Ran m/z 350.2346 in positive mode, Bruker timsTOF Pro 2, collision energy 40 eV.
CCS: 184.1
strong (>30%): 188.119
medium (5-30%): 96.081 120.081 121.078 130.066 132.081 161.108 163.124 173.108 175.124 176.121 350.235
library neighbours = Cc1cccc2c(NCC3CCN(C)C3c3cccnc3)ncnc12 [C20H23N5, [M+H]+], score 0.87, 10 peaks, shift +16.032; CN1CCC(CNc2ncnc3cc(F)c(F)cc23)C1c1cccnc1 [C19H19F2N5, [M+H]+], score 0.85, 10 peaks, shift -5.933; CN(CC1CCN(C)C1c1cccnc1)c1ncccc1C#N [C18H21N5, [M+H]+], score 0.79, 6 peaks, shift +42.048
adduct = [M+H]+
neutral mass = 349.2266
candidate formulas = C21H27N5 (+1.9 ppm), C17H32FNO5 (+2.5 ppm), C15H29F2N5O2 (-4.6 ppm), C15H32ClN5O2 (+8.2 ppm); 18 CHNOPSFCl formulas within 10 ppm
formula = C21H27N5
precursor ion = C21H28N5+
fragments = 188.119 C11H14N3+; 175.124 C11H15N2+; 173.108 C11H13N2+; 163.124 C10H15N2+; 161.108 C10H13N2+; 132.081 C9H10N+; 121.078 C7H9N2+; 120.081 C8H10N+
rdbe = 11
smiles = CN1CCC(CNc2nc(C3CC3)nc3c2CCC3)C1c1cccnc1
